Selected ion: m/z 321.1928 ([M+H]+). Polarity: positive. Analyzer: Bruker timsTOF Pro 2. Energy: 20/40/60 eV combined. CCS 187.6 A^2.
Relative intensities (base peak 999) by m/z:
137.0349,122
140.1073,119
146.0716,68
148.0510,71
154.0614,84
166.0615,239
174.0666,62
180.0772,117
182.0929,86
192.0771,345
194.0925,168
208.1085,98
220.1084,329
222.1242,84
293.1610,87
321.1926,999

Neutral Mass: 320.1848
Precursor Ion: C16H25N4O3+
Fragments: 220.1084 C11H14N3O2+; 194.0925 C9H12N3O2+; 192.0771 C9H10N3O2+; 166.0615 C7H8N3O2+; 137.0349 C6H5N2O2+
Formula: C16H24N4O3
Rdbe: 7
Groups: ester; secondary amine; pyrimidine
Smiles: CCOC(=O)c1cnc(N2CC(NC3CCOCC3)C2)nc1C
